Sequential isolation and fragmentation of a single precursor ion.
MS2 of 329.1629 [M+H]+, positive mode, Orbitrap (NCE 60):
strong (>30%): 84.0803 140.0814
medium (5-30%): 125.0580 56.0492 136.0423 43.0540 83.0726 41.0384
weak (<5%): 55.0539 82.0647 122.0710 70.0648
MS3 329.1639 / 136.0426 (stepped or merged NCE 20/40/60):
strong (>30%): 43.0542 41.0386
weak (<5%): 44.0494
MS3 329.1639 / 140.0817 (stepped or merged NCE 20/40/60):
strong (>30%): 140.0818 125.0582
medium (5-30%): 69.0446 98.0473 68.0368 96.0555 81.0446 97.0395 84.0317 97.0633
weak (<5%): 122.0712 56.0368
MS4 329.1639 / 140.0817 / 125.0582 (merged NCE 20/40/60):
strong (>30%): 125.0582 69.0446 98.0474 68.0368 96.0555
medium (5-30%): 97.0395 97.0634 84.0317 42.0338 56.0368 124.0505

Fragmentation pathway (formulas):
C14H25N4O3S+, minus C10H15N3O gives C4H10NO2S+
C14H25N4O3S+, minus C8H15NO2S gives C6H10N3O+, minus CH3 gives C5H7N3O+
What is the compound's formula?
C14H24N4O3S
Can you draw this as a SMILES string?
CCCS(=O)(=O)N1CCCC(Oc2nccnc2N(C)C)C1
